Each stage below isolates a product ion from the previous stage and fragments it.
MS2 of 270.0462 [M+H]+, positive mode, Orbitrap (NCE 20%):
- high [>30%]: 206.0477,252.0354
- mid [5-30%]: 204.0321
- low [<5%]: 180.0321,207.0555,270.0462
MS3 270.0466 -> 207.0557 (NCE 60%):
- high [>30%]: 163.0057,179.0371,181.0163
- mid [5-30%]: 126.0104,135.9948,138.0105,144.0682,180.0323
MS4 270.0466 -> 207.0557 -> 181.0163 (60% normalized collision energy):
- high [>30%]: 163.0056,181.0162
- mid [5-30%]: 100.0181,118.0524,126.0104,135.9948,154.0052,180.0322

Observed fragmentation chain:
C11H13ClN3OS+ -(CH3OS)-> C10H10ClN3+
{"formula": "C11H12ClN3OS", "smiles": "C[S+]([O-])CCNc1ccc2cc(Cl)cnc2n1"}
